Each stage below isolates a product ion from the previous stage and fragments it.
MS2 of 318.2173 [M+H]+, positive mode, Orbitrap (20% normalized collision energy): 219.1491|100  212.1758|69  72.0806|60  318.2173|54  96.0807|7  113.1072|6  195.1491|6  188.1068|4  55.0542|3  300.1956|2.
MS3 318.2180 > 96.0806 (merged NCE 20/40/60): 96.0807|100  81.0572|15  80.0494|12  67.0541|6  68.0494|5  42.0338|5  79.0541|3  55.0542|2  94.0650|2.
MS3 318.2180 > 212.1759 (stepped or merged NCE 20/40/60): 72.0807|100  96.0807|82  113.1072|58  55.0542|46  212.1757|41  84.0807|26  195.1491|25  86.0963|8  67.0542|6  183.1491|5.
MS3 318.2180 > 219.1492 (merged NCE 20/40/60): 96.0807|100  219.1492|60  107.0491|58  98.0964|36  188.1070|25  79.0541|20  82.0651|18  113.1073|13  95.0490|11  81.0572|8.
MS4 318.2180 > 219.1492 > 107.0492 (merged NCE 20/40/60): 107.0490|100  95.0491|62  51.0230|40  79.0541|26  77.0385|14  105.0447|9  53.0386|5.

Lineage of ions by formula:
C18H28N3O2+ -(C12H18N2O2)-> C6H10N+
C18H28N3O2+ -(C7H6O)-> C11H22N3O+
C18H28N3O2+ -(C5H9NO)-> C13H19N2O+ -(C6H12N2)-> C7H7O+
Question: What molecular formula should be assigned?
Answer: C18H27N3O2
Question: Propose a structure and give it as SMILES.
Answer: CC(C)C(N)C(=O)N1CCC2(CC1)CNCc1ccccc1O2
